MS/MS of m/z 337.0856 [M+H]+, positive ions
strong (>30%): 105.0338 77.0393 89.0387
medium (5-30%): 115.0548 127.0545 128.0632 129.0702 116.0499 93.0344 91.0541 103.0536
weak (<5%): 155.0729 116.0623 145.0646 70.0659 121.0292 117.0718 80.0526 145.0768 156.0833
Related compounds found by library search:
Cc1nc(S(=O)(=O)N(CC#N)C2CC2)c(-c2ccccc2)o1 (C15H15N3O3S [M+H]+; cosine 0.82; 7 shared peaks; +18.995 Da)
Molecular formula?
C15H16N2O5S
Precursor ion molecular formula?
C15H17N2O5S+
Peak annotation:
116.0499 C8H6N+, 77.0393 C6H5+
Candidate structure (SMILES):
C=CCN(CC(=O)O)S(=O)(=O)c1nc(C)oc1-c1ccccc1
Which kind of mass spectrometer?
Bruker timsTOF Pro 2
CE:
60 eV
Collision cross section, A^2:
171.1
